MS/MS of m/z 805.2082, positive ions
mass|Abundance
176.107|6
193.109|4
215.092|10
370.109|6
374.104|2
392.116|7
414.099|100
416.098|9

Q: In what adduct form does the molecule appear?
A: [2M+Na]+
Q: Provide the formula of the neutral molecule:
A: C19H21NO6S
Q: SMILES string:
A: CCCCN(c1ccccc1C(=O)O)S(=O)(=O)c1ccc2c(c1)OCCO2
Q: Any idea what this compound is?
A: 2-(N-butyl-2,3-dihydro-1,4-benzodioxine-6-sulfonamido)benzoic acid
Q: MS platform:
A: Bruker timsTOF Pro 2
Q: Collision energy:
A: 40 eV
Q: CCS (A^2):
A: 286.5
